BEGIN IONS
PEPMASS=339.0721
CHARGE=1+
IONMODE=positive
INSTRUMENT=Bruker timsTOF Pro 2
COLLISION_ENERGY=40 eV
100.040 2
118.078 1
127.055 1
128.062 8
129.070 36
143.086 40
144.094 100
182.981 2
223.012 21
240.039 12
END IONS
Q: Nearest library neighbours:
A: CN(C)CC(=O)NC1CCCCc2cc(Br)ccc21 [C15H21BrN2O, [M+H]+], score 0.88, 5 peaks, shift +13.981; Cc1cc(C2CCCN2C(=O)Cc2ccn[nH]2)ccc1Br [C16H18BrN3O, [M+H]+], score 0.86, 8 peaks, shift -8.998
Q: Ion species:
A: [M+H]+
Q: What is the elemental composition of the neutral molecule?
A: C15H19BrN2O2
Q: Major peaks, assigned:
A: 240.039 C11H15BrN+, 223.012 C11H12Br+, 144.094 C11H12+, 143.086 C11H11+, 129.070 C10H9+, 128.062 C10H8+
Q: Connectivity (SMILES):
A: CC(=O)NCC(=O)N1CCCC1c1ccc(Br)c(C)c1
